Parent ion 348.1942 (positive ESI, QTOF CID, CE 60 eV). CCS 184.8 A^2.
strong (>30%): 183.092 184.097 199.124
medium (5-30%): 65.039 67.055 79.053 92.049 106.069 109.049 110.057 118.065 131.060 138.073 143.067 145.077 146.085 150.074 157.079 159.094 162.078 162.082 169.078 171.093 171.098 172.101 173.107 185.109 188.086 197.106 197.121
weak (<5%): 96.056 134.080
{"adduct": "[M+H]+", "neutral_mass": "347.1858", "precursor_ion": "C19H22N7+", "fragments": "199.124 C13H15N2+; 183.092 C12H11N2+; 169.078 C11H9N2+", "formula": "C19H21N7", "rdbe": "13", "groups": "aniline nitrogen, benzene ring, piperidine, imidazole, pyrimidine", "smiles": "C1CCC(c2nc3cc(C)ccc3[nH]2)CN1c1cc(C)nc2ncnn12"}
